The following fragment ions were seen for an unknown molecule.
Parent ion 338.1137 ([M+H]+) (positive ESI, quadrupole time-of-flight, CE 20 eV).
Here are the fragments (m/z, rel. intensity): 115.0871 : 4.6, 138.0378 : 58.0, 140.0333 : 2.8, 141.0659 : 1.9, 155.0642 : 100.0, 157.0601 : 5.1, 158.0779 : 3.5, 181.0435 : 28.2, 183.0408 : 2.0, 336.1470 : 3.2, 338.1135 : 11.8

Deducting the [M+H]+ adduct from the precursor gives 338.1137 - 1.0073 = 337.1064 Da.
Mass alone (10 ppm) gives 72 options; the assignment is C16H17F2N3OS, error +1.1 ppm, RDBE 9.
Fragment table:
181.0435 C8H9N2OS+, loss of C8H9F2N
158.0779 C8H10F2N+, loss of C8H8N2OS
155.0642 C7H11N2S+, loss of C9H7F2NO
Substructure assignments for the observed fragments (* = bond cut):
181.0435 *C(=O)NCc1csc(C2CC2)n1
158.0779 *NCCc1cc(F)ccc1F
155.0642 *NCc1csc(C2CC2)n1
It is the C16H17F2N3OS compound drawn as O=C(NCCc1cc(F)ccc1F)NCc1csc(C2CC2)n1.
